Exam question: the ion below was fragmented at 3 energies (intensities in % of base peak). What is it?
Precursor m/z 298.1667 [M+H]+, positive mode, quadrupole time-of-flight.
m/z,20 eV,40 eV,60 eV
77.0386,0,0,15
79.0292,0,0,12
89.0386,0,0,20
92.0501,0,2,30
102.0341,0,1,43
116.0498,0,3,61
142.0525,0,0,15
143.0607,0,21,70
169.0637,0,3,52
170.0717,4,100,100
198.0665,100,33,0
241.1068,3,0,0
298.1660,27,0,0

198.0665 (C11H8N3O+) is most intense at low collision energy but is overtaken by 170.0717 (C10H8N3+) at high collision energy.
What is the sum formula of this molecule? C16H19N5O. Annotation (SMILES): CC1CNCCN1C(=O)c1cccc(Nc2cnccn2)c1.
